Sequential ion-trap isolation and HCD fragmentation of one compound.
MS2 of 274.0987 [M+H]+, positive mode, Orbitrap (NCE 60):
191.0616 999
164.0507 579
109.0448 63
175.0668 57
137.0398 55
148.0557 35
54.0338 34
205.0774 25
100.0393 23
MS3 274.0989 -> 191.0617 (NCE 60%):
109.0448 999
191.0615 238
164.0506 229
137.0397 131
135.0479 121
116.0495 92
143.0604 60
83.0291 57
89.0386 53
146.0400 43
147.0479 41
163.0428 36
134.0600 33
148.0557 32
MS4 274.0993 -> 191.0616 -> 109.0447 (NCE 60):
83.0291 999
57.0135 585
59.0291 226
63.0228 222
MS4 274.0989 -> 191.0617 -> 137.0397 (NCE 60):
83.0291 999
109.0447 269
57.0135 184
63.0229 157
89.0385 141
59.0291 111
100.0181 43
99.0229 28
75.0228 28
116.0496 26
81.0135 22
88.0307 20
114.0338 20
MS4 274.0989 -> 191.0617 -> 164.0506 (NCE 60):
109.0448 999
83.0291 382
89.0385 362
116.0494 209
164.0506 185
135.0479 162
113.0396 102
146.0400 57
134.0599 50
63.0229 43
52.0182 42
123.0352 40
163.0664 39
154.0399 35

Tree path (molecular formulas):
C14H13FN3O2+ -(C4H5NO)-> C10H8FN2O+ -(C3H2N2O)-> C7H6F+
C14H13FN3O2+ -(C4H5NO)-> C10H8FN2O+ -(C2H2N2)-> C8H6FO+
C14H13FN3O2+ -(C4H5NO)-> C10H8FN2O+ -(CHN)-> C9H7FNO+
Formula	C14H12FN3O2
Smiles	Cn1nccc1-c1ccc(F)cc1OCc1ccon1
